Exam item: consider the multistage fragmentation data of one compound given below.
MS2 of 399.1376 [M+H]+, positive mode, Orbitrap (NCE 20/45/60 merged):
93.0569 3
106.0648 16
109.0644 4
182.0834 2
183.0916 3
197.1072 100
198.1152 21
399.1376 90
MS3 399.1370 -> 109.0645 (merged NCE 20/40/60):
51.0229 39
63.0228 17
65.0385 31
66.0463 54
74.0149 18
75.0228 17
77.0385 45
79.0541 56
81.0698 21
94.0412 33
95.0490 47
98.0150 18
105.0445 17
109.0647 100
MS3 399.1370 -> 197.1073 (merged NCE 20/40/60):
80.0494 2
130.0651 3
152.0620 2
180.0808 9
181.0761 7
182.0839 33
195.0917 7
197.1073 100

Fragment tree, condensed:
C21H23N2O4S+ -(C14H14N2O3S)-> C7H9O+
C21H23N2O4S+ -(C8H10O4S)-> C13H13N2+
FORMULA: C21H22N2O4S
SMILES: COc1ccc(OC)c(S(=O)(=O)Nc2cccc(CCc3ccccn3)c2)c1
NAME: 2,5-dimethoxy-N-[3-(2-pyridin-2-ylethyl)phenyl]benzenesulfonamide
